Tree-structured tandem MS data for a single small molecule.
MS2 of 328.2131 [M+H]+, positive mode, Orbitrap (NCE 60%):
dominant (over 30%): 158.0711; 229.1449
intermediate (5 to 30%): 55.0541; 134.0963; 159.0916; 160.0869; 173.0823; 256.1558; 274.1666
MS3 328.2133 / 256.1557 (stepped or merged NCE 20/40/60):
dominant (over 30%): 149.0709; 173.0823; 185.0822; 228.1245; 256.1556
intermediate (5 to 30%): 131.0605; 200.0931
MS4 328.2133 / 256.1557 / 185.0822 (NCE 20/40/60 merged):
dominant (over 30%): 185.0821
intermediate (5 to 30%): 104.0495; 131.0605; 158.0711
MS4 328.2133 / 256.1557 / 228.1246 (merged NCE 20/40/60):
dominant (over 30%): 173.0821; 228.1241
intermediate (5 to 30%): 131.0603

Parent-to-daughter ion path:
C18H26N5O+, minus C4H8O gives C14H18N5+, minus C4H9N gives C10H9N4+
C18H26N5O+, minus C4H8O gives C14H18N5+, minus C2H4 gives C12H14N5+
Question: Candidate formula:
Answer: C18H25N5O
Question: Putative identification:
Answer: N-(CYCLOPROPYLMETHYL)-4-(DIETHYLAMINO)-5,7-DIMETHYLPYRIDO[2,3-D]PYRIMIDINE-2-CARBOXAMIDE
Question: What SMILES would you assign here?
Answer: CCN(CC)c1nc(C(=O)NCC2CC2)nc2nc(C)cc(C)c12
